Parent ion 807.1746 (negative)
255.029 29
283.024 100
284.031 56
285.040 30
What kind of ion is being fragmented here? [M+Cl]-
Elemental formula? C33H40O21
Compound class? Flavonoids
NP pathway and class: Shikimates and Phenylpropanoids > Flavonoids > Flavonols
2D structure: O=c1c(OC2OC(CO)C(O)C(O)C2OC2OC(CO)C(O)C(O)C2O)c(-c2ccc(O)cc2)oc2cc(OC3OC(CO)C(O)C(O)C3O)cc(O)c12
Compound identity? Kaempferol 3-sophoroside-7-glucoside
Reported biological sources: Equisetum ramosissimum, Crocus sativus, Brassica napus, Equisetum hyemale, among others
MS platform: Orbitrap ID-X
Energy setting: stepped or merged NCE 15/20/60
